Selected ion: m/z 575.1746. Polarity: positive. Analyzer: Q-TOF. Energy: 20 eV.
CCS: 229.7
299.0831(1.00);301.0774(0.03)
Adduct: [2M+Na]+
Formula: C14H16N2O2S
